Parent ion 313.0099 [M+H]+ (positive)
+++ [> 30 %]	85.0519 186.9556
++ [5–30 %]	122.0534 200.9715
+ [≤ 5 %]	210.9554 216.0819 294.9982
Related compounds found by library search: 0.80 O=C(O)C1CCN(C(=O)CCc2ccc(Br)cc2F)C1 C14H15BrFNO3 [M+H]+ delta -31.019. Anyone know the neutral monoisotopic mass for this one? 312.0022. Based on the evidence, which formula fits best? C11H10BrFN4O. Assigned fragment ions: 210.9554 C9H5BrF+, 200.9715 C8H7BrF+, 186.9556 C7H5BrF+, 122.0534 C8H7F+, 85.0519 C2H5N4+. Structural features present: amide, benzene ring, aryl fluoride, aryl bromide. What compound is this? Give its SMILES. O=C(CCc1ccc(Br)cc1F)Nc1nnc[nH]1. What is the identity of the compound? 3-(4-bromo-2-fluorophenyl)-N-(4H-1,2,4-triazol-3-yl)propanamide. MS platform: Bruker timsTOF Pro 2. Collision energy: 40 eV. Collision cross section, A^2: 161.7.
